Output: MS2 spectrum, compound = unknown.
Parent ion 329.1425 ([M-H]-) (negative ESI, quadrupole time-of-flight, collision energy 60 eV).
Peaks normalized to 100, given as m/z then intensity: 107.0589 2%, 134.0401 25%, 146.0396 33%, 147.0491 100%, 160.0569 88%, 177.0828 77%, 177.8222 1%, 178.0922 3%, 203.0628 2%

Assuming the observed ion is [M-H]-, M is 329.1425 + 1.0073 = 330.1498 Da.
Of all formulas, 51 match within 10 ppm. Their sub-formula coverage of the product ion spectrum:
C17H19FN4O2 +1.7 ppm, 100%
C9H26N6O3S2 -3.0 ppm, 100%
C12H22N6O3S +7.2 ppm, 100%
Fragment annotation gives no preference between C17H19FN4O2 and C9H26N6O3S2; C17H19FN4O2 is the formula (+1.7 ppm, RDBE 10).
Subformula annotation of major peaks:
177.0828 C10H10FN2-, loss of C7H8N2O2
160.0569 C10H7FN-, loss of C7H11N3O2
147.0491 C9H6FN-, loss of C8H12N3O2
146.0396 C9H5FN-, loss of C8H13N3O2
134.0401 C8H5FN-, loss of C9H13N3O2
Correct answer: c1(F)ccc2c(CCNC(=O)NCc3c(C)noc3C)c[nH]c2c1 with formula C17H19FN4O2
